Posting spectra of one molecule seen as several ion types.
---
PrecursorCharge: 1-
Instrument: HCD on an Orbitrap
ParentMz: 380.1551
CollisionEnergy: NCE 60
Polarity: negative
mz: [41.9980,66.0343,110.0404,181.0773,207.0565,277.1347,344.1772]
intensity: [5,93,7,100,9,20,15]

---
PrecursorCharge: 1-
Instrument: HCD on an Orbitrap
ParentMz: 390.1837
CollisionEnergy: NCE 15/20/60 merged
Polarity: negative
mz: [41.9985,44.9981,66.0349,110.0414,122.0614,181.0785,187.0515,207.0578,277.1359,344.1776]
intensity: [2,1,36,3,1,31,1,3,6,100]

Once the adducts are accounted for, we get 345.1857 from 380.1551 as [M+Cl]-, 345.1855 from 390.1837 as [M+HCOO]-.
What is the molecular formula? C19H24FN3O2
Major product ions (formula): from the [M+Cl]- precursor, 344.1772 C19H23FN3O2-; 207.0565 C13H7N2O-; 66.0343 C4H4N-; 41.9980 CNO-
Structure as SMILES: CC(C)CC(C(=O)Nc1ccc(F)c(C(=O)N(C)C)c1)n1cccc1
Structure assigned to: 2-fluoro-N,N-dimethyl-5-{[4-methyl-2-(1H-pyrrol-1-yl)pentanoyl]amino}benzamide
